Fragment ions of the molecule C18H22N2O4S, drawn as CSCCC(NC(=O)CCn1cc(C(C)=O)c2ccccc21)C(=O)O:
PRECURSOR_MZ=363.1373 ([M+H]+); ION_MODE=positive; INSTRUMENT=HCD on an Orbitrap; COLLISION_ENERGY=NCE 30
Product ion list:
high (above 30% of base peak): 130.065 [C9H8N+], 172.076 [C11H10NO+], 227.118 [C14H15N2O+]. mid (5-30%): 56.049 [C3H6N+], 104.053 [C4H10NS+], 150.058 [C5H12NO2S+], 168.081 [C12H10N+], 273.123 [C15H17N2O3+], 321.127 [C16H21N2O3S+]. low (below 5%): 133.032 [C5H9O2S+], 210.091, 214.086 [C13H12NO2+].
